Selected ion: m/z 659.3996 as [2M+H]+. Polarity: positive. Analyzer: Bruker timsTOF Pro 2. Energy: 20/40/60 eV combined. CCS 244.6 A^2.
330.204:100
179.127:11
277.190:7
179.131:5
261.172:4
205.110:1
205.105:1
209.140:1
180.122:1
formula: C16H23N7O
fragments: 330.204 C16H24N7O+; 261.172 C14H21N4O+; 179.131 C9H15N4+
groups: amide
smiles: CC(C)C(C(=O)N1CCCN(c2cccnn2)CC1)n1cncn1
name: 3-methyl-1-[4-(pyridazin-3-yl)-1,4-diazepan-1-yl]-2-(1H-1,2,4-triazol-1-yl)butan-1-one
